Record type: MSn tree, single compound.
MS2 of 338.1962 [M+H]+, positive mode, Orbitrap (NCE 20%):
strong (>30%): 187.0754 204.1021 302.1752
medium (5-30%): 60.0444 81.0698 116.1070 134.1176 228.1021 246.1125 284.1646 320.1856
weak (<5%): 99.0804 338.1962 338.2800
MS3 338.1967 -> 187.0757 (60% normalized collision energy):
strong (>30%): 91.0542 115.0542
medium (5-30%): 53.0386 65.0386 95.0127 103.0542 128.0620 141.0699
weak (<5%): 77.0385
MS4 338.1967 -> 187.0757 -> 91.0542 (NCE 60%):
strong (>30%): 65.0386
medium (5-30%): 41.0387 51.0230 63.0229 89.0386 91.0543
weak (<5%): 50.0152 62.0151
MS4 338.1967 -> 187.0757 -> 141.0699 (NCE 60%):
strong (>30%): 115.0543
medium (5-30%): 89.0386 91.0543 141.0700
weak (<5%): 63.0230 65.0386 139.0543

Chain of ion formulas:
C18H28NO5+ -(C6H17NO3)-> C12H11O2+ -(C5H4O2)-> C7H7+
C18H28NO5+ -(C6H17NO3)-> C12H11O2+ -(CH2O2)-> C11H9+
- Which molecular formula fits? C18H27NO5
- Class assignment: Benzenoids / Benzene and substituted derivatives
- Structure, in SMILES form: CC(C)(O)CC(CO)NC(=O)CC(O)CC(=O)Cc1ccccc1
